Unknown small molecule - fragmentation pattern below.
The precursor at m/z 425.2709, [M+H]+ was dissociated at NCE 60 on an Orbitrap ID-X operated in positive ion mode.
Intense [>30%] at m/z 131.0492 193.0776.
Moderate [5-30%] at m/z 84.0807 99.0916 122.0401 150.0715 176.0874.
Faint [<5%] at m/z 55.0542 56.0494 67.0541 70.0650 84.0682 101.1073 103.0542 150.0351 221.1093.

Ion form [M+H]+; neutral M computed as 425.2709 - 1.0073 = 424.2636.
Elemental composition C25H33FN4O (-0.5 ppm, RDBE 11), picked from 28 formulas within 5 ppm.
Which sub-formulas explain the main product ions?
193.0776 C10H10FN2O+, loss of C15H24N2
176.0874 C11H11FN+, loss of C14H23N3O
150.0715 C9H9FN+, loss of C16H25N3O
131.0492 C9H7O+, loss of C16H27FN4
122.0401 C7H5FN+, loss of C18H29N3O
99.0916 C5H11N2+, loss of C20H23FN2O
84.0807 C5H10N+, loss of C20H24FN3O; tetrahydropyridinium (piperidine type)
Proposed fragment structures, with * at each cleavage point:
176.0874 *CCC(CC*)Nc1cccc(F)c1
131.0492 *Cc1ccc(CC(*)=O)cc1
122.0401 *C(*)Nc1cccc(F)c1
99.0916 *N1CCNC(C)C1
Which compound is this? Camicinal, C25H33FN4O, SMILES CC1CN(Cc2ccc(CC(=O)N3CCC(Nc4cccc(F)c4)CC3)cc2)CCN1.
